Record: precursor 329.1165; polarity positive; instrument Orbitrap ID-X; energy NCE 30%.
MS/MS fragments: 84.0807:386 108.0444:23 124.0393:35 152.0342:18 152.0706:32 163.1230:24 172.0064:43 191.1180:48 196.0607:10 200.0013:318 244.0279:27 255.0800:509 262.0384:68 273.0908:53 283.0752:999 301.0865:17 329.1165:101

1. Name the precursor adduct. [M+H]+
2. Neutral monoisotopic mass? 328.1093
3. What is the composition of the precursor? C14H21N2O5S+
4. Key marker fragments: 84.0807 = tetrahydropyridinium (piperidine type)
5. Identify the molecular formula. C14H20N2O5S
6. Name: ETHYL 2-[2-OXO-5-(PIPERIDINE-1-SULFONYL)-1,2-DIHYDROPYRIDIN-1-YL]ACETATE
7. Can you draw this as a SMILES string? CCOC(=O)Cn1cc(S(=O)(=O)N2CCCCC2)ccc1=O
